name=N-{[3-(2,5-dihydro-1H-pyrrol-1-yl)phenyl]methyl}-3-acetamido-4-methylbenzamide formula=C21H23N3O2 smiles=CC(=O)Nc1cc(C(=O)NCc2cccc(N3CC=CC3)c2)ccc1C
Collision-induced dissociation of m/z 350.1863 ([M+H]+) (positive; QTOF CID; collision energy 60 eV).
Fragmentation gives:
ProductMz;height;Annotation
158.0961;34.5;C11H12N+
157.0892;44.1;C11H11N+
156.0811;48.3;C11H10N+
143.0737;100.0;C10H9N+
129.0696;36.3;C10H9+
128.0613;45.8;C10H8+
117.0575;36.7;C8H7N+
116.0572;42.5;
115.0546;44.4;C9H7+
91.0545;82.5;C7H7+
80.0497;40.6;
Collision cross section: 182.7
